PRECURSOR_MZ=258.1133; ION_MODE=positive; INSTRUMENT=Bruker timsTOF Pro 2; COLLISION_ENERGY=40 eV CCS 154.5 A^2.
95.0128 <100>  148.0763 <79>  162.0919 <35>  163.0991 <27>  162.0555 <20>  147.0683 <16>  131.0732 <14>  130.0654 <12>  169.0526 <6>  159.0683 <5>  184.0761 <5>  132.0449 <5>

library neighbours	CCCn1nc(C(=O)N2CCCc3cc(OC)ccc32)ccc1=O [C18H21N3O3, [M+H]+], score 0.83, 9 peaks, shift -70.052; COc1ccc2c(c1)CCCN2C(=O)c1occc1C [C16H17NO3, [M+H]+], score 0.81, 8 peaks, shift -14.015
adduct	[M+H]+
candidate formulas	C9H21Cl2N3O (-0.6 ppm), C15H15NO3 (+3.2 ppm), C6H20N5O2PS (-5.9 ppm), C8H12FN7O2 (+9.2 ppm); 20 CHNOPSFCl formulas within 10 ppm
formula	C15H15NO3
precursor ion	C15H16NO3+
smiles	COc1ccc2c(c1)CCCN2C(=O)c1ccco1
